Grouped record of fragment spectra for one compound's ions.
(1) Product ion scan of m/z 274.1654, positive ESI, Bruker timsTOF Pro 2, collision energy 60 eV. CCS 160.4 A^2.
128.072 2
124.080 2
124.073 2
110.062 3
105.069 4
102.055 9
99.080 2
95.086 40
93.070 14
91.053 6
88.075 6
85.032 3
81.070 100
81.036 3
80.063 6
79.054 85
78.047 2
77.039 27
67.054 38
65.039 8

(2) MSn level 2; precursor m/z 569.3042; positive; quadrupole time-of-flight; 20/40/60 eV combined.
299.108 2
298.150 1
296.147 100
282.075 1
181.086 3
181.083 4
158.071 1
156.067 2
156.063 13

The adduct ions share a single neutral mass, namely 273.1581 from 274.1654 as [M+H]+, 273.1575 from 569.3042 as [2M+Na]+.
Formula: C13H23NO5
Fragments: from the [M+H]+ precursor, 95.086 C7H11+; 81.070 C6H9+; 79.054 C6H7+; 77.039 C6H5+; 67.054 C5H7+
Smiles: COCCN(CC(=O)O)C(=O)CCC1CCC(C)O1
